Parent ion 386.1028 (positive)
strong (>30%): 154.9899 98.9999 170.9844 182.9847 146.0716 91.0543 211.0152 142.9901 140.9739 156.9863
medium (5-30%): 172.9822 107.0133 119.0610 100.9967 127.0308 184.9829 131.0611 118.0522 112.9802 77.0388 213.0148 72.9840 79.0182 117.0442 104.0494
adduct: [M+H]+
neutral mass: 385.0942
formula: C18H16ClN5O3
fragments: 170.9844 C7H4ClO3+, 154.9899 C7H4ClO2+, 98.9999 C5H4Cl+
diagnostic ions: 77.0388 = phenyl
smiles: Cc1c(NC(=O)c2cc(Cl)c3c(c2)OCCCO3)cccc1-n1cnnn1
instrument: Bruker timsTOF Pro 2
collision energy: 60 eV
ccs: 205.1
